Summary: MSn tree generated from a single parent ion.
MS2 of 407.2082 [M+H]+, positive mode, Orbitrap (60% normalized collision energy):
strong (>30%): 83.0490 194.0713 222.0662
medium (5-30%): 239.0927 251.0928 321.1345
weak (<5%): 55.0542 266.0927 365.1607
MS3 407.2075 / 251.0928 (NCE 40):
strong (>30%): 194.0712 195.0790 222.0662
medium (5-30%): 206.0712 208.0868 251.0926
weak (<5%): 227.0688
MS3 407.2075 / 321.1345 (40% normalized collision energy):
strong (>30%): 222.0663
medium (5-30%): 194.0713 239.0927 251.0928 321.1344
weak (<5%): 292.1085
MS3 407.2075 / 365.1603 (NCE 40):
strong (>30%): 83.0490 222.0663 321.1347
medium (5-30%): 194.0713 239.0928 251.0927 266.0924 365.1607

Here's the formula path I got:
C23H27N4O3+, minus C9H16O2 gives C14H11N4O+
C23H27N4O3+, minus C5H10O gives C18H17N4O2+
C23H27N4O3+, minus C3H6 gives C20H21N4O3+
Deduce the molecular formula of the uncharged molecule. C23H26N4O3
Canonical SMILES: CC(C)n1c(-c2cccc(C(=O)N3CCC4(CC3)OCCO4)c2)nc2cccnc21
